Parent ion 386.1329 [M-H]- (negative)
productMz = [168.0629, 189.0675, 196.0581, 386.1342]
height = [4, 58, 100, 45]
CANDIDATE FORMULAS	C20H19F2N3O3 (+1.9 ppm), C10H17F4N9O3 (+2.9 ppm), C14H29NO7S2 (+4.2 ppm), C18H18F5N3O (+8.2 ppm), C12H27ClN5O5P (-9.4 ppm); 110 CHNOPSFCl formulas within 10 ppm
FORMULA	C20H19F2N3O3
PRECURSOR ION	C20H18F2N3O3-
FRAGMENTS	196.0581 C10H8F2NO-, 168.0629 C9H8F2N-
SMILES	O=C(NCCNC(=O)C1CCN(c2ccc(F)c(F)c2)C1=O)c1ccccc1
NAME	N-(2-{[1-(3,4-difluorophenyl)-2-oxopyrrolidin-3-yl]formamido}ethyl)benzamide
INSTRUMENT	Bruker timsTOF Pro 2
COLLISION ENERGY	20 eV
CCS	195.3
